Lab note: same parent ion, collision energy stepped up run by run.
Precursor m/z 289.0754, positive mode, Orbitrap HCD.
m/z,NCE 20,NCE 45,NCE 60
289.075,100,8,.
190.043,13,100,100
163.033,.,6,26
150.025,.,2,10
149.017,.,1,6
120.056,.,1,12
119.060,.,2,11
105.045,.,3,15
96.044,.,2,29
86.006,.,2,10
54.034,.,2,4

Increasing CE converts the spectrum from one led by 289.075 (C13H13N4O2S+) to one led by 190.043 (C9H8N3S+).
Adduct: [M+H]+
Fragment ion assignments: 190.043 C9H8N3S+; 150.025 C7H6N2S+; 96.044 C5H6NO+
Predicted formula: C13H12N4O2S
Structure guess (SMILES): O=C1CCC(=O)N1Cc1csc(Nc2ccccn2)n1
